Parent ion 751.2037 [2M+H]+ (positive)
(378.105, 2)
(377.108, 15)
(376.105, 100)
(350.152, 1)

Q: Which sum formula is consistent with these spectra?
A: C14H16F3N5O2S
Q: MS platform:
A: Bruker timsTOF Pro 2
Q: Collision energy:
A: 20 eV
Q: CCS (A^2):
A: 238.8
